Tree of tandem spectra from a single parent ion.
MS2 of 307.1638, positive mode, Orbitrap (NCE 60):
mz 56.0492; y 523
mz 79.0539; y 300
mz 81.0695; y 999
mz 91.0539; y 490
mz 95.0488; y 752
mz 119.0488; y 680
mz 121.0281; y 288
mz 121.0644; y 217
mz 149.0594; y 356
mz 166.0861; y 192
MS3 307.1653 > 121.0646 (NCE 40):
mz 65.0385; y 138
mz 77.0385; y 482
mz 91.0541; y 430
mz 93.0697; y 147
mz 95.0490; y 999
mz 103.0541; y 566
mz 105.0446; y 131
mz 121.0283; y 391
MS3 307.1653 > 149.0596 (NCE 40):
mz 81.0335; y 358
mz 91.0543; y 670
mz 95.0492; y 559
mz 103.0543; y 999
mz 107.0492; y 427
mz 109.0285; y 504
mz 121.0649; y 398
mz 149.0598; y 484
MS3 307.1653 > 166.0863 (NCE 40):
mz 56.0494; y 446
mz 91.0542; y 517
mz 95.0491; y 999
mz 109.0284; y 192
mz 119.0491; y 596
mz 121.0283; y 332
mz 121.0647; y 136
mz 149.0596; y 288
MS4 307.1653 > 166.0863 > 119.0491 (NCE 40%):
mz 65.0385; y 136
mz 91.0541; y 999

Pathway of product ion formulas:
C16H23N2O4+ -(C8H14N2O3)-> C8H9O+
C16H23N2O4+ -(C7H14N2O2)-> C9H9O2+
C16H23N2O4+ -(C7H11NO2)-> C9H12NO2+ -(CH5NO)-> C8H7O+
{"adduct": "[M+H]+", "formula": "C16H22N2O4", "smiles": "O=C(NCC1COc2ccccc2O1)NC1CCC(O)CC1"}
